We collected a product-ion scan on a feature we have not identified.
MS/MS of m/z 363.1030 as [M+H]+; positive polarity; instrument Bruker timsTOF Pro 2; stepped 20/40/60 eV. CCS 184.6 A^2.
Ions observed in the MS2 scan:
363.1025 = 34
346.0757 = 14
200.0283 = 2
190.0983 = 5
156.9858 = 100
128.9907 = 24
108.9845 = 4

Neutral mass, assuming [M+H]+: 363.1030 - 1.0073 = 362.0957 Da.
Of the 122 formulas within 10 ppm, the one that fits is C17H16ClFN4O2 (+3.2 ppm, RDBE 11).
The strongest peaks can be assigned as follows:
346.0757 C17H14ClFN3O2+, loss of ammonia (H3N)
156.9858 C7H3ClFO+, loss of C10H14N4O
128.9907 C6H3ClF+, loss of C11H14N4O2
108.9845 C6H2Cl+, loss of C11H15FN4O2
Bond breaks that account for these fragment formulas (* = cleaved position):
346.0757 *C(=O)c1ccc(N2CCN(C(=O)c3ccc(F)cc3Cl)CC2)nc1
156.9858 *C(=O)c1ccc(F)cc1Cl
128.9907 *c1ccc(F)cc1Cl
108.9845 *c1ccc(*)c(Cl)c1
Verdict: NC(=O)c1ccc(N2CCN(C(=O)c3ccc(F)cc3Cl)CC2)nc1 (formula C17H16ClFN4O2).
